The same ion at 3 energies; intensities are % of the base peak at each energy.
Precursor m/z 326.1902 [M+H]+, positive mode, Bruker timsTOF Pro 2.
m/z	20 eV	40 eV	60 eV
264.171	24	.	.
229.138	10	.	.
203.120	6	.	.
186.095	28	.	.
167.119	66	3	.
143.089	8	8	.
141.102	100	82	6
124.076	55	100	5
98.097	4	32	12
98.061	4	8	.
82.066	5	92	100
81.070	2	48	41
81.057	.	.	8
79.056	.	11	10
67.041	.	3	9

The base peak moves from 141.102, C7H13N2O+, at the lowest energy to 82.066, C5H8N+, at the highest.
{"fragments": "264.171 C14H22N3O2+, 186.095 C9H16NOS+, 167.119 C9H15N2O+, 141.102 C7H13N2O+, 124.076 C7H10NO+, 98.097 C6H12N+, 82.066 C5H8N+, 81.070 C6H9+", "formula": "C16H27N3O2S", "smiles": "C1CCC(SCC)CC1NC(=O)NC(C)c1c(C)noc1C"}
